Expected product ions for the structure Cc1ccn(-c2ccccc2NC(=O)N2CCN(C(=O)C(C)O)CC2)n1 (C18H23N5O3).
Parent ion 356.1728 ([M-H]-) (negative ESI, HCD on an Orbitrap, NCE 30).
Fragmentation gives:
    [157.0975, 100.0]
    [88.0398, 78.1]
    [172.0873, 17.4]
    [284.1506, 9.8]
    [41.9980, 5.9]
    [198.0666, 5.8]
    [356.1701, 5.7]
    [111.0559, 5.4]
    [85.0764, 3.9]
    [113.0718, 3.3]
